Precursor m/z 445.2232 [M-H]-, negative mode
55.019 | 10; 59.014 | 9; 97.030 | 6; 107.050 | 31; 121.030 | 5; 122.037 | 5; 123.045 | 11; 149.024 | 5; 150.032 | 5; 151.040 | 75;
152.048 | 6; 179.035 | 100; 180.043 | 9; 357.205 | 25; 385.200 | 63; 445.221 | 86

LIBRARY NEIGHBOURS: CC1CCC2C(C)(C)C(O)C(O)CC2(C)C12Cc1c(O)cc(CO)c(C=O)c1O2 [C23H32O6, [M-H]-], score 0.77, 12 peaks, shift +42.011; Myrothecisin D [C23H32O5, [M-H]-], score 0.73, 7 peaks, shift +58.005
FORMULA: C25H34O7
SMILES: CC(=O)OC1C(O)CC2(C)C(CCC(C)C23Cc2c(O)cc(CO)c(C=O)c2O3)C1(C)C
MAIN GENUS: Stachybotrys
INSTRUMENT: Orbitrap ID-X, MSn scans merged into one pseudo-MS2
COLLISION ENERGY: merged NCE 20/40/60
